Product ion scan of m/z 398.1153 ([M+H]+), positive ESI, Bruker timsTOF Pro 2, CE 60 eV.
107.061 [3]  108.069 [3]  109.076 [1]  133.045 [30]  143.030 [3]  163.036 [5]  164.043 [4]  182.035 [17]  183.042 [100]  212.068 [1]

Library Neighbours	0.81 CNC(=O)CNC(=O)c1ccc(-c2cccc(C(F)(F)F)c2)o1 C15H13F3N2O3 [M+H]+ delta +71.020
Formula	C18H18F3N3O2S
Fragments	183.042 C10H6F3+, 108.069 C6H8N2+
Smiles	c1nn(C)cc1C1CS(=O)(=O)CCN1CC#Cc1ccc(C(F)(F)F)cc1
